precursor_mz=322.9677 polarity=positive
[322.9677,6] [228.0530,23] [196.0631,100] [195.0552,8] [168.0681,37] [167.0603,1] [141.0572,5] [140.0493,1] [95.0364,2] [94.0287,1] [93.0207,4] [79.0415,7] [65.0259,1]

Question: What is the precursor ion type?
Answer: [M+H]+
Question: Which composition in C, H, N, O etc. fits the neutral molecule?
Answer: C12H7IN2O
Question: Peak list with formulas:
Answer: 196.0631 C12H8N2O+, 195.0552 C12H7N2O+, 168.0681 C11H8N2+
Question: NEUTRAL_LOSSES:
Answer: I (an iodine radical) to 196.0631; HI (hydrogen iodide) to 195.0552
Question: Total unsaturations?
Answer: 10
Question: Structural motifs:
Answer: benzene ring, pyridine
Question: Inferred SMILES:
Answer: Ic1ccc(-c2nc3ncccc3o2)cc1
Question: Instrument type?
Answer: Orbitrap ID-X
Question: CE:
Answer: NCE 60
